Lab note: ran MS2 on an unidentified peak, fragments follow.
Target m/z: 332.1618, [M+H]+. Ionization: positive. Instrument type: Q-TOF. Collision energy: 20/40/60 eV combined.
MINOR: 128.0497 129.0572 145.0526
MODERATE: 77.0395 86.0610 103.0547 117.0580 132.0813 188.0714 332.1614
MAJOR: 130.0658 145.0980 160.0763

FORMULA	C17H21N3O4
SMILES	O=C(Cc1c[nH]c2cccc(OC)c12)N1CCOC(C(=O)NC)C1
